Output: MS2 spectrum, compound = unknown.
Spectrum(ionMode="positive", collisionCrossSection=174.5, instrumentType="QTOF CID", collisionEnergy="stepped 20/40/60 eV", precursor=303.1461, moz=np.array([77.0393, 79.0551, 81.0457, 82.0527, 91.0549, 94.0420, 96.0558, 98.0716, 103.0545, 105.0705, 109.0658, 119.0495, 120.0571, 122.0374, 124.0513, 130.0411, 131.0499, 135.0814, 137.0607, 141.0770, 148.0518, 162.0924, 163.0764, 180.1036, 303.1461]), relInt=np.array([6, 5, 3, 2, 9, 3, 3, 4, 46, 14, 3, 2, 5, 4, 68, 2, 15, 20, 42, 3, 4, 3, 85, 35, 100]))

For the [M+H]+ case the neutral comes to 303.1461 - 1.0073 = 302.1388 Da.
Even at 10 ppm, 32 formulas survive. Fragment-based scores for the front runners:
C12H19FN4O4 -0.7 ppm, 96%
C15H18N4O3 +3.1 ppm, 100%
C9H19N8O2P +6.5 ppm, 99%
The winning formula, C15H18N4O3, shows a +3.1 ppm deviation and RDBE 9.
Product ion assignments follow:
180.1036 C10H14NO2+, loss of C5H5N3O
163.0764 C10H11O2+, loss of C5H8N4O
137.0607 C8H9O2+, loss of C7H10N4O
124.0513 C5H6N3O+, loss of C10H13NO2
103.0545 C8H7+, loss of C7H12N4O3
Pieces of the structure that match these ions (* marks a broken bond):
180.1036 *NC1COc2c(cccc2OC)C1
163.0764 *C1COc2c(cccc2OC)C1
124.0513 *C(=O)Nc1cnn(C)c1
Annotation: COc1cccc2c1OCC(NC(=O)Nc1cnn(C)c1)C2, C15H18N4O3
